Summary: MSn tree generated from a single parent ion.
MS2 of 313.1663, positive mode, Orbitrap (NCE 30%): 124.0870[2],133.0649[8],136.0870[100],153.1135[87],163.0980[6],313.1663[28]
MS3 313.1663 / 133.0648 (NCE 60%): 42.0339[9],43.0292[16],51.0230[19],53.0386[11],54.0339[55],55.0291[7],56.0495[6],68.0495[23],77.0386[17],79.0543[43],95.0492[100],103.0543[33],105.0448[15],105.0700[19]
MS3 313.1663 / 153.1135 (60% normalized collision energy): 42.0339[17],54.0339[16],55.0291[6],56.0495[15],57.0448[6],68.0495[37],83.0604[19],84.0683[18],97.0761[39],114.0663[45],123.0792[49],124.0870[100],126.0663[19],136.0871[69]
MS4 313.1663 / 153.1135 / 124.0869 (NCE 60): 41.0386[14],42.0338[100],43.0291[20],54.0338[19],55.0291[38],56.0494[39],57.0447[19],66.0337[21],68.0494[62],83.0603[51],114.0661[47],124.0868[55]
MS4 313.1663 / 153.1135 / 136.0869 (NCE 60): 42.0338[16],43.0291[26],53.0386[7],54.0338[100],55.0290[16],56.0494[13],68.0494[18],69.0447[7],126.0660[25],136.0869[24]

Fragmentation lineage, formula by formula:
C17H21N4O2+, minus C8H12N4O gives C9H9O+
C17H21N4O2+, minus C10H8O2 gives C7H13N4+, minus CH3N gives C6H10N3+
C17H21N4O2+, minus C10H8O2 gives C7H13N4+, minus H3N gives C7H10N3+
Adduct: [M+H]+
What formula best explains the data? C17H20N4O2
Structural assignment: O=C(NCCc1nnc2n1CCC2)C1CCOc2ccccc21
